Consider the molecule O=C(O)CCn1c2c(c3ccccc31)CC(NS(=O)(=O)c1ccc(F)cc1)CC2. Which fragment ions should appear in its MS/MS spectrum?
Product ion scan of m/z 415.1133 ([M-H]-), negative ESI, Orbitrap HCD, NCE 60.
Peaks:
       peak          MZ Rel. Int. %       label
          1    281.9984           2
          2    174.0030         100  C6H5FNO2S-
          3    110.0410          13
